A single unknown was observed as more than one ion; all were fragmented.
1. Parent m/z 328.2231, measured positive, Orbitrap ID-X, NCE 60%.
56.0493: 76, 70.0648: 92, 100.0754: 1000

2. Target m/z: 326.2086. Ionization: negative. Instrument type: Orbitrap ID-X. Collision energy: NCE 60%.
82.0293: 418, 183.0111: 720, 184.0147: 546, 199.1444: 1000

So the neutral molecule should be 327.2158 from 328.2231 as [M+H]+; 327.2159 from 326.2086 as [M-H]-.
Q: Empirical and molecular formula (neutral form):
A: C16H29N3O4
Q: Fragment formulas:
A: from the [M-H]- precursor, 199.1444 C10H19N2O2-; 82.0293 C4H4NO-
Q: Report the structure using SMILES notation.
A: CC(C)CC(C(=O)O)N1CCN(C(=O)CN2CCOCC2)CC1
